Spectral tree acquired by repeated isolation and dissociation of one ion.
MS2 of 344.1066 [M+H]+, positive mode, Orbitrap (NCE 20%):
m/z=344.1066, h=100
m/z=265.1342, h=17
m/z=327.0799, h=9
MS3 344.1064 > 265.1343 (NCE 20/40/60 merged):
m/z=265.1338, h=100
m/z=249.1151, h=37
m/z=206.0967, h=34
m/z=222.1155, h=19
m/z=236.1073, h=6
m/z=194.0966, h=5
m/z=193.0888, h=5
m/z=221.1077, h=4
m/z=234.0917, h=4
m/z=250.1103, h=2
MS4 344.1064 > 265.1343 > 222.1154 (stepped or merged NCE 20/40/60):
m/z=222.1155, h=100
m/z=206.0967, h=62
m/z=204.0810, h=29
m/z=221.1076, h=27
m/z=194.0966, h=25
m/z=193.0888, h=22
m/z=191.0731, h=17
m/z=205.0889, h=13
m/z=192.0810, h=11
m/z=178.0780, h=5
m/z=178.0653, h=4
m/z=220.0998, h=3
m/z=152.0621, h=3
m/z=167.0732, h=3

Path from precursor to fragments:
C17H18N3O3S+ -(HNO2S)-> C17H17N2O+ -(C2H3O)-> C15H14N2+
FORMULA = C17H17N3O3S
SMILES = COc1ccc2c(-c3ccc(CNS(N)(=O)=O)cc3)ccnc2c1
NAME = Enpp-1-IN-1
